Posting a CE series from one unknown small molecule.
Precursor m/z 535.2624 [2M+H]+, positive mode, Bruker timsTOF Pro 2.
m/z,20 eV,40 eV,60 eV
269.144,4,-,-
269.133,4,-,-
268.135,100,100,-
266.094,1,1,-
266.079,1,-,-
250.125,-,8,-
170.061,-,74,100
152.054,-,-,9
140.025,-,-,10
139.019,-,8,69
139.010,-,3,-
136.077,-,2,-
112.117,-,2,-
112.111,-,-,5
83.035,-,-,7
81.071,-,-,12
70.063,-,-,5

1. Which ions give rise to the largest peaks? 170.061 C8H9FNO2+, 139.019 C7H4FO2+, 81.071 C6H9+
2. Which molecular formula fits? C14H18FNO3
3. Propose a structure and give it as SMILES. CN(C(=O)c1ccc(O)cc1F)C1CCC(O)CC1
4. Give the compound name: 2-fluoro-4-hydroxy-N-methyl-N-[(1r,4r)-4-hydroxycyclohexyl]benzamide
